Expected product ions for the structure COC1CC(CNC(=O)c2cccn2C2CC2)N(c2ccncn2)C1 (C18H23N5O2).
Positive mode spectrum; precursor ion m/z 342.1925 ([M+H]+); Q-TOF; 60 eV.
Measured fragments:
77.0393 : 20 <C6H5+>; 78.0347 : 6 <C5H4N+>; 79.0550 : 33 <C6H7+>; 80.0377 : 5 <C4H4N2+>; 80.0515 : 6 <C5H6N+>; 92.0503 : 5 <C6H6N+>; 106.0660 : 100 <C7H8N+>; 108.0565 : 9 <C5H6N3+>; 120.0563 : 33 <C6H6N3+>; 133.0768 : 4 <C8H9N2+>; 134.0608 : 7 <C8H8NO+>; 136.0517 : 6 <C6H6N3O+>; 137.0594 : 13; 160.0877 : 11 <C9H10N3+>; 192.1142 : 5 <C10H14N3O+>
CCS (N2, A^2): 184.8
